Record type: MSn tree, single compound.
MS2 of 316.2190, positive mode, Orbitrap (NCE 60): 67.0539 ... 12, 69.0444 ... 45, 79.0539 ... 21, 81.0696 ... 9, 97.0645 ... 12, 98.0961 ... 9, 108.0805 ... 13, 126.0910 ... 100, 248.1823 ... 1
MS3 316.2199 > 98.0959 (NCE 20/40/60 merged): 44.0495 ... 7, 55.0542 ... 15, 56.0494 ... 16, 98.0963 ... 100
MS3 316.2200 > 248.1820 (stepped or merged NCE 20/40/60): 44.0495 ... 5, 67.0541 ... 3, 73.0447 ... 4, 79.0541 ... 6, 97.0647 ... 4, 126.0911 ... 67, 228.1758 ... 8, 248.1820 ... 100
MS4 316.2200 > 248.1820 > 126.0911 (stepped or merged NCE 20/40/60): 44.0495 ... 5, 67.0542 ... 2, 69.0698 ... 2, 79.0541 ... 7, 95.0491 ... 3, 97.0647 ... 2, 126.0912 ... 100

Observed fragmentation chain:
C16H28F2N3O+ -(C10H16F2N2O)-> C6H12N+
C16H28F2N3O+ -(C3H4N2)-> C13H24F2NO+ -(C6H12F2)-> C7H12NO+
- The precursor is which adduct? [M+H]+
- Formula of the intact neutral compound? C16H27F2N3O
- Structural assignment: CCC(F)(F)C(C)(C)CNC1CC(Cn2ccnc2)CC1O
